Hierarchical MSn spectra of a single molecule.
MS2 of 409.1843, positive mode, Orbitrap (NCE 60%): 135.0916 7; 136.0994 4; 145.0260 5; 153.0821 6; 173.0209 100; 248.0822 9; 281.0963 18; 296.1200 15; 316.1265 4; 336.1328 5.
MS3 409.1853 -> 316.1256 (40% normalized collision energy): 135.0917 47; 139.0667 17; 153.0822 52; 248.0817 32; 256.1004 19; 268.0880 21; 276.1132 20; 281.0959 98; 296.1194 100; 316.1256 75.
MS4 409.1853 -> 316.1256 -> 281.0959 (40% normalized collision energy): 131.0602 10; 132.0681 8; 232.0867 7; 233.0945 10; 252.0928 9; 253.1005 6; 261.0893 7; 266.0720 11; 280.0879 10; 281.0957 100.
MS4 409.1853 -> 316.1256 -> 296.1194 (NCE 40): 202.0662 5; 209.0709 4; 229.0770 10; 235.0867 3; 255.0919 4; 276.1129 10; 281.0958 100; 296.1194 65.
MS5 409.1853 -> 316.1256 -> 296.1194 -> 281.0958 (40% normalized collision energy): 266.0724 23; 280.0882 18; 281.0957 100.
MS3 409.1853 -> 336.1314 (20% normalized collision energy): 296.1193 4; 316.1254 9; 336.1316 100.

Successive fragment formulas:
C20H24F3N4O2+ -(C3H8FNO)-> C17H16F2N3O+ -(CH4F)-> C16H12FN3O+
C20H24F3N4O2+ -(C3H8FNO)-> C17H16F2N3O+ -(FH)-> C17H15FN3O+ -(CH3)-> C16H12FN3O+
C20H24F3N4O2+ -(C3H7NO)-> C17H17F3N3O+
{"adduct": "[M+H]+", "formula": "C20H23F3N4O2", "smiles": "CCC(=O)NCc1nc2c(n1CC)CN(C(=O)c1ccccc1C(F)(F)F)CC2"}
